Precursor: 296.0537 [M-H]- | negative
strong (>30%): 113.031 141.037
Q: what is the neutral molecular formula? C12H15N3O2S2. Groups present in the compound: ester; methoxy; thioether; thiophene. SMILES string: S(Cc1ccc(C(=O)OC)s1)c1nnc(CCC)[nH]1. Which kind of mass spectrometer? Bruker timsTOF Pro 2. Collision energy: 40 eV. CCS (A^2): 173.0.
